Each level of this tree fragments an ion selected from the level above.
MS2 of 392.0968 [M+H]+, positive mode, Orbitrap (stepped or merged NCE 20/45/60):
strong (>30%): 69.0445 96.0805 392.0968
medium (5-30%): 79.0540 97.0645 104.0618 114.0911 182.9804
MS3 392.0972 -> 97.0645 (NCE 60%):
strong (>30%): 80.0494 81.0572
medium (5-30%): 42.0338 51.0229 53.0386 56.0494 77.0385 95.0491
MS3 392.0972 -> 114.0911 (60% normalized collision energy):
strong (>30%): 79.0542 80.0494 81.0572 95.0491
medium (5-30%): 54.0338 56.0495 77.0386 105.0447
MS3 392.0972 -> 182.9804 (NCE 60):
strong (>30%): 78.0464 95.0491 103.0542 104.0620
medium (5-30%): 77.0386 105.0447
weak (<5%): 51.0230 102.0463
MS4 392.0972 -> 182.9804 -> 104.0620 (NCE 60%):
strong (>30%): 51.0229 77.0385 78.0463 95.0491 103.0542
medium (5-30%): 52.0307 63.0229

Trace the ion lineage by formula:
C18H23BrN3O2+ -(C12H14BrN3O)-> C6H9O+
C18H23BrN3O2+ -(C12H11BrN2O)-> C6H12NO+
C18H23BrN3O2+ -(C10H15N3O2)-> C8H8Br+ -(Br)-> C8H8+
Question: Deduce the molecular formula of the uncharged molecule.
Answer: C18H22BrN3O2
Question: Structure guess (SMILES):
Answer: C1C(Cn2ccnc2)CC(O)C1NC(=O)CCc1cccc(Br)c1
